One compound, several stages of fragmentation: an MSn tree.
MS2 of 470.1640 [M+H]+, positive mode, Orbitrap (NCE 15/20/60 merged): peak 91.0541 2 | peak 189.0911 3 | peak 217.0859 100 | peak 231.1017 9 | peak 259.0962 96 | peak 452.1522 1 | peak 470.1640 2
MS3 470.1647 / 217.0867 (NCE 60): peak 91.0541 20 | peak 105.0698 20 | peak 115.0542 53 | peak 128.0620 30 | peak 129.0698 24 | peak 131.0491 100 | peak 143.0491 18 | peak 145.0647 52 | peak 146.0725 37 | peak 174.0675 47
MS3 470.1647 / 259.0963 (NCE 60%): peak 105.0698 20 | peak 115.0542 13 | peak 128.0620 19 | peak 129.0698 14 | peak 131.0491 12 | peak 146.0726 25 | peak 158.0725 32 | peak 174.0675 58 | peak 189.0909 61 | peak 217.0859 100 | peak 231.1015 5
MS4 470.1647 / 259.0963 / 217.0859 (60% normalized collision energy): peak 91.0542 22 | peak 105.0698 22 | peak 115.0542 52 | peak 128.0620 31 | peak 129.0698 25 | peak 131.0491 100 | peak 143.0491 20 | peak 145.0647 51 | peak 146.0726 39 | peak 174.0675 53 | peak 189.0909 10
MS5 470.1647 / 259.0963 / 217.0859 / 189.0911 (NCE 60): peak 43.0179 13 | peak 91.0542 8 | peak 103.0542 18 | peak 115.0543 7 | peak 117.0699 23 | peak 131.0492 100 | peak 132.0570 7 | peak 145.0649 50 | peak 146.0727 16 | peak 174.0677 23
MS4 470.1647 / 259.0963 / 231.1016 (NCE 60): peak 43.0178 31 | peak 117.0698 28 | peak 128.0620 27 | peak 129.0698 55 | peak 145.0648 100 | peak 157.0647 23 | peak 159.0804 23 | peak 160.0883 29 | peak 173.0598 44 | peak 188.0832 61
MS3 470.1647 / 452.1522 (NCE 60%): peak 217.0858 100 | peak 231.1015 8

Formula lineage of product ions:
C25H28NO6S+, minus C12H15NO3S gives C13H13O3+
C25H28NO6S+, minus C10H13NO2S gives C15H15O4+, minus C2H2O gives C13H13O3+, minus CO gives C12H13O2+
C25H28NO6S+, minus C10H13NO2S gives C15H15O4+, minus CO gives C14H15O3+
C25H28NO6S+, minus H2O gives C25H26NO5S+
1. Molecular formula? C25H27NO6S
2. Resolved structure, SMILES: COc1ccc2c(C)c(CCC(=O)NC(CSCc3ccccc3)C(=O)O)c(=O)oc2c1C
3. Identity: EiM07-20368
